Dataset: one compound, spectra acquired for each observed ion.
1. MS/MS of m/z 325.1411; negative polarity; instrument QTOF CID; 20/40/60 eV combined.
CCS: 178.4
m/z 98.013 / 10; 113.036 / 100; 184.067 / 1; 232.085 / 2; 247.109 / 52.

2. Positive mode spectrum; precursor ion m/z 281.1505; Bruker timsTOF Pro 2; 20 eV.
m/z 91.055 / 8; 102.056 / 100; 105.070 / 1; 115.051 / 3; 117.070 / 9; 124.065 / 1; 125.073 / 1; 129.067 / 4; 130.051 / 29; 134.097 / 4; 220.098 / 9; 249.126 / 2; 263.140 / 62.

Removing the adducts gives 280.1429 from 325.1411 as [M+HCOO]-; 280.1432 from 281.1505 as [M+H]+.
1. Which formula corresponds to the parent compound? C14H20N2O4
2. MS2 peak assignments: from the [M+HCOO]- precursor, 247.109 C13H15N2O3-, 113.036 C4H5N2O2-
3. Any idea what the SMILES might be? COC(=O)N(C)CC(=O)NC(CO)Cc1ccccc1
